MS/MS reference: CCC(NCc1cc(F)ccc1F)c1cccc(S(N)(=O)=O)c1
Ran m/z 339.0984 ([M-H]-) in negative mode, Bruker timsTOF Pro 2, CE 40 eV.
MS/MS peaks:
>30% at m/z 79.982 [H2NO2S-] 93.015 113.021 [C6H3F2-] 182.028 [C8H8NO2S-] 183.024 225.072.
5-30% at m/z 119.062 156.014 [C6H6NO2S-] 197.052 198.060 [C9H12NO2S-] 223.054.
<5% at m/z 61.971 [NOS-] 118.068 127.036 [C7H5F2-] 127.040 167.016 [C8H7O2S-].
